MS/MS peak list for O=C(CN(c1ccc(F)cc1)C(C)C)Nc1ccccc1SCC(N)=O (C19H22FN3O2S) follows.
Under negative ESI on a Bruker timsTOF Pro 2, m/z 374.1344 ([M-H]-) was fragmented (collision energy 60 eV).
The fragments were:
95.0305: 27
107.0604: 25
110.0406: 21
123.0149: 538
124.0231: 1000
134.0073: 96
136.0235: 63
150.0022: 997
Collision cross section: 189.0
